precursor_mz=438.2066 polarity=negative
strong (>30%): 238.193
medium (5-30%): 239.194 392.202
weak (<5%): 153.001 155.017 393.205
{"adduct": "[M+HCOO]-", "candidate_formulas": "C20H31N3O3S (-0.5 ppm), C19H36ClNO3S (-5.2 ppm), C14H29FN7O3P (+7.7 ppm), C13H25F2N9O3 (+9.0 ppm), C20H31ClF3NO (+9.6 ppm); 60 CHNOPSFCl formulas within 10 ppm", "formula": "C20H31N3O3S", "smiles": "CC1(C)CCCNC1C(=O)NC1CCN(S(=O)(=O)Cc2ccccc2)CC1", "instrument": "Bruker timsTOF Pro 2", "collision_energy": "40 eV", "ccs": "202.6"}
